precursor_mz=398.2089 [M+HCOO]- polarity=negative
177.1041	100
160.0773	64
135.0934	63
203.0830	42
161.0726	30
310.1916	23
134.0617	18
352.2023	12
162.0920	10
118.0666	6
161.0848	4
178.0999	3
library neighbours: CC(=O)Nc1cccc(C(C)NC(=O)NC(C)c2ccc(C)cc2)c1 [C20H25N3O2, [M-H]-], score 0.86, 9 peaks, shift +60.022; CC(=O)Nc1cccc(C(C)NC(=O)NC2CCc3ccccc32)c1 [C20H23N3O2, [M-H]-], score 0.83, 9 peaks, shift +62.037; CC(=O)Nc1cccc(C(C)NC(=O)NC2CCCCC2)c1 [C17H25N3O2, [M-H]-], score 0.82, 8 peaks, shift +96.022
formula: C21H27N3O2
fragments: 203.0830 C11H11N2O2-, 177.1041 C10H13N2O-, 161.0726 C9H9N2O-, 160.0773 C10H10NO-, 135.0934 C8H11N2-
rdbe: 10
smiles: C(C)(NC(=O)NC(C)c1cccc(NC(C)=O)c1)c1cc(C)ccc1C
instrument: Bruker timsTOF Pro 2
collision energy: 40 eV
ccs: 197.3
